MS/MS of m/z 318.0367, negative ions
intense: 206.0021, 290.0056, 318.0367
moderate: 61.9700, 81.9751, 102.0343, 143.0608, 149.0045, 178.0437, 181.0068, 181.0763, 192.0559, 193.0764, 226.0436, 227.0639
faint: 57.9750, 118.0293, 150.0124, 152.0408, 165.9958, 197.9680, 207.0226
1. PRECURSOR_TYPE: [M-H]-
2. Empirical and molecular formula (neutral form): C14H13N3O2S2
3. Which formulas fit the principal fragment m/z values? 290.0056 C12H8N3O2S2-, 227.0639 C13H11N2S-, 226.0436 C12H8N3S-, 181.0068 C7H5N2O2S-, 178.0437 C8H8N3S-, 102.0343 C7H4N-, 81.9751 C3NS-, 61.9700 NOS-
4. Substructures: sulfonamide, benzene ring, thiazole
5. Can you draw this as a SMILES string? O=S1(=O)N=C(Nc2nc3c(s2)CCCC3)c2ccccc21
6. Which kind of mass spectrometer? Orbitrap ID-X
7. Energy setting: 60% (normalized)
